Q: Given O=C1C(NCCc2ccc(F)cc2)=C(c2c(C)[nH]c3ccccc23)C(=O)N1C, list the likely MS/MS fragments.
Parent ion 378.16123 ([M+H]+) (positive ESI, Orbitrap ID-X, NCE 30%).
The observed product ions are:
major [> 30 %]	123.06029 [C8H8F+]
moderate [5–30 %]	130.06508 [C9H8N+],103.05406 [C8H7+],255.10072 [C14H13N3O2+]
minor [≤ 5 %]	378.16226 [C22H21FN3O2+],156.08888,155.08554,256.10858 [C14H14N3O2+]
